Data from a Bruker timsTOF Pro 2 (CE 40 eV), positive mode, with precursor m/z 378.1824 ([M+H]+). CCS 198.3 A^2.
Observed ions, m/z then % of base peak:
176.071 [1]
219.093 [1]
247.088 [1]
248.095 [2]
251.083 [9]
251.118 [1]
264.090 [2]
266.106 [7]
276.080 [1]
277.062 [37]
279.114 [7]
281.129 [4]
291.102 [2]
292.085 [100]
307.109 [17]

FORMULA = C22H23N3O3
SMILES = COc1ccc(OC)c(-c2nn(-c3ccccc3)cc2C(=O)NCC2CC2)c1
